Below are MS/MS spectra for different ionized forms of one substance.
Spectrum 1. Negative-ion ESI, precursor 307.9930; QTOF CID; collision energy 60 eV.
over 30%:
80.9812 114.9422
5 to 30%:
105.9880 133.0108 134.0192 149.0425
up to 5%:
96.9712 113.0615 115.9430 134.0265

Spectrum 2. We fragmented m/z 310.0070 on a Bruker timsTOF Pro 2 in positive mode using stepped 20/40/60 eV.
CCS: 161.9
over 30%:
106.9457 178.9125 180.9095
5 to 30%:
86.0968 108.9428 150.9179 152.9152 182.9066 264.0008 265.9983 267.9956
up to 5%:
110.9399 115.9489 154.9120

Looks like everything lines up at 309.0003 from 307.9930 as [M-H]-; 308.9997 from 310.0070 as [M+H]+ neutral.
Formula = C11H13Cl2NO3S
Fragments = from the [M-H]- precursor, 114.9422 C4ClS-; 80.9812 C4HS-
Smiles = C(=O)(O)C(C)(CCC)NC(=O)c1cc(Cl)sc1Cl
